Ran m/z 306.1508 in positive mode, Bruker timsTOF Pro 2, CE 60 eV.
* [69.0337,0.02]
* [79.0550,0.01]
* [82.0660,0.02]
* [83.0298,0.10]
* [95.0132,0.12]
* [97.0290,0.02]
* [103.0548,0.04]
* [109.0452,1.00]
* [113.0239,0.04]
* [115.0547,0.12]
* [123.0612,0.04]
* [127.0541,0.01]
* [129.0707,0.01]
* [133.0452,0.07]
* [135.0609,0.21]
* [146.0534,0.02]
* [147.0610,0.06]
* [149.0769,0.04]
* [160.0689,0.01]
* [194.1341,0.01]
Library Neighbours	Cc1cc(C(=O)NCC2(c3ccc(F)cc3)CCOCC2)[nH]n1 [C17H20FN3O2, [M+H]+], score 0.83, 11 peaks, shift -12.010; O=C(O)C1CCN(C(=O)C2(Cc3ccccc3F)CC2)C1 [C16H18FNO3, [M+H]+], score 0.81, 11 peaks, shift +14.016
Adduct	[M+H]+
Neutral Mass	305.1427
Formula	C17H20FNO3
Fragments	135.0609 C9H8F+; 109.0452 C7H6F+; 95.0132 C5H3O2+
Diagnostic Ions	109.0452 = fluorobenzyl
Rdbe	8
Smiles	C1(Cc2cccc(F)c2)CCN(C(=O)C2(C(=O)O)CC2)CC1
